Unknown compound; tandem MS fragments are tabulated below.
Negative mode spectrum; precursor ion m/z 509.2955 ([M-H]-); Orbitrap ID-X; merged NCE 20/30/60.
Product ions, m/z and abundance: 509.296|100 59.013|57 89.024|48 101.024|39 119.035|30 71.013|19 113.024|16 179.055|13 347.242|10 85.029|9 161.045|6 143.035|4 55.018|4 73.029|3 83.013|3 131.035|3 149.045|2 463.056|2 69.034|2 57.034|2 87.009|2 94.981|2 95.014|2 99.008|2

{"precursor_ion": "C24H45O11-", "neutral_losses": "C6H10O5 (an anhydrohexose) to 347.242", "formula": "C24H46O11", "rdbe": "2", "smiles": "CCCCCCCCCCCCOC1OC(CO)C(OC2OC(CO)C(O)C(O)C2O)C(O)C1O"}
